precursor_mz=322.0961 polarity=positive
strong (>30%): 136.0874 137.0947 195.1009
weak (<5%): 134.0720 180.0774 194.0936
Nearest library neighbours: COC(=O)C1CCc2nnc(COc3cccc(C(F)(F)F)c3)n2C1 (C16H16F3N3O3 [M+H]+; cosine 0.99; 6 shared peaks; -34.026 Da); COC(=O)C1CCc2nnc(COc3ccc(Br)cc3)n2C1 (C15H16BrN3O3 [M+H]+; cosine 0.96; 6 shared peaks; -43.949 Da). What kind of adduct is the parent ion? [M+H]+. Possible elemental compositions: C15H16ClN3O3 (+2.5 ppm), C14H13F2N5S (+8.9 ppm), C9H21Cl2N3O5 (+9.3 ppm); 67 CHNOPSFCl formulas within 10 ppm. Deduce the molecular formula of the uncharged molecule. C15H16ClN3O3. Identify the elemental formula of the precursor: C15H17ClN3O3+. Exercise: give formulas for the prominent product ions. 180.0774 C8H10N3O2+; 136.0874 C7H10N3+. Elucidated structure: COC(=O)C1CCc2nnc(COc3ccc(Cl)cc3)n2C1. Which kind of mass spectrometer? Bruker timsTOF Pro 2. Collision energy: 40 eV. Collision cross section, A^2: 176.3.
